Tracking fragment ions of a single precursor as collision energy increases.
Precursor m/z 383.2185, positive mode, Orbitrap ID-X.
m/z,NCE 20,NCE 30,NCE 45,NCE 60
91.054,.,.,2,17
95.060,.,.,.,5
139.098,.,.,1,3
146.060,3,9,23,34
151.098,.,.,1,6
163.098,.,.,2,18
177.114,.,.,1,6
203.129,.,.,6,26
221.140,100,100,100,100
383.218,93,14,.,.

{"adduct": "[M+H]+", "formula": "C20H26N6O2", "smiles": "COc1ccc(CNCC2CC(O)CN2c2cc(N(C)C)ncn2)cc1C#N"}
